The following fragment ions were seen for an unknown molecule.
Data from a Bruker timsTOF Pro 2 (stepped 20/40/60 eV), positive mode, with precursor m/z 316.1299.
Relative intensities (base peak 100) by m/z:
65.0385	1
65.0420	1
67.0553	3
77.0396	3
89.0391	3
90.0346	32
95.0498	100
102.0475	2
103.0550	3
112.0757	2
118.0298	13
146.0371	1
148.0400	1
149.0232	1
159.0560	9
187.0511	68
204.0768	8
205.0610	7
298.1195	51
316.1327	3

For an [M+H]+ ion, the uncharged species has mass 316.1299 - 1.0073 = 315.1226 Da.
Within 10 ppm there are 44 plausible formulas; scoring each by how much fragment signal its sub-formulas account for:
C16H17N3O4 +2.3 ppm, 100%
C11H18ClN7O2 +5.0 ppm, 97%
C9H14FN9O3 +7.2 ppm, 100%
Rather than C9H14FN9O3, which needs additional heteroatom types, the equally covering C16H17N3O4 is selected (+2.3 ppm, RDBE 10).
Observed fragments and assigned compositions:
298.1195 C16H16N3O3+, loss of water (H2O)
187.0511 C10H7N2O2+, loss of C6H11NO2
118.0298 C7H4NO+, loss of C9H14N2O3
95.0498 C6H7O+, loss of C10H11N3O3
90.0346 C6H4N+, loss of C10H14N2O4
These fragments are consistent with rac-(1R,2S)-2-[4-(5-methyl-1,3,4-oxadiazol-2-yl)benzamido]cyclopentane-1-carboxylic acid, C16H17N3O4 (n1nc(-c2ccc(C(=O)NC3CCCC3C(=O)O)cc2)oc1C).
Other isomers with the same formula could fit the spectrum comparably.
